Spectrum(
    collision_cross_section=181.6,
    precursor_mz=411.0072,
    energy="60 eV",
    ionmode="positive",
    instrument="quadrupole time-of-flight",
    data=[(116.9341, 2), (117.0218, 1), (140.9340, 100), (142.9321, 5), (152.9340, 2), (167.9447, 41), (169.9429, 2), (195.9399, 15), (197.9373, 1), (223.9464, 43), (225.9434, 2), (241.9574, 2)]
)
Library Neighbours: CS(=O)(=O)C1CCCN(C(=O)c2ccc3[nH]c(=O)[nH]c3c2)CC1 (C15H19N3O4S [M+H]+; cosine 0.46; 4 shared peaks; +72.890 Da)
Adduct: [M+H]+
Formula: C16H10BrF3N4O
Smiles: O=C(c1cc(Br)cc2nn[nH]c12)N1CCc2c1cccc2C(F)(F)F
Name: 5-bromo-7-[4-(trifluoromethyl)-2,3-dihydro-1H-indole-1-carbonyl]-1H-1,2,3-benzotriazole
